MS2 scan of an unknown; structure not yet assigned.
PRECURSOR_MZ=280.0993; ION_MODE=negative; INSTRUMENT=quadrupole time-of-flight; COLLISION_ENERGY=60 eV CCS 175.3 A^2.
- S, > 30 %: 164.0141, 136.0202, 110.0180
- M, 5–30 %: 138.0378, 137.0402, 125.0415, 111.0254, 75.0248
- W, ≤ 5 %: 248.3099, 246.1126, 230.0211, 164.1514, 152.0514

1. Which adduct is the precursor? [M-H]-
2. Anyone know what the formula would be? C14H16FNO4
3. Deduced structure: COc1ccc(C(C)N2CC(C(=O)O)CC2=O)cc1F
